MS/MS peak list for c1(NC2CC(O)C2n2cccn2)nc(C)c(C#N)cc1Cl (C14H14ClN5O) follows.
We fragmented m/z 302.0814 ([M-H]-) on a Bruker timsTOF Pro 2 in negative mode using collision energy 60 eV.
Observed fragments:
{"peakList": [[89.015, 115], [129.033, 391], [129.046, 56], [130.041, 999], [140.026, 44], [155.049, 23], [156.057, 21], [165.023, 51], [166.018, 48]]}
Collision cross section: 167.7
